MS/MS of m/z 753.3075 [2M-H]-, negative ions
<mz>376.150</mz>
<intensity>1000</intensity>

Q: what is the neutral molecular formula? C17H18F3N7. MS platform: Bruker timsTOF Pro 2. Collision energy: 40 eV. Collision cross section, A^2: 263.5.
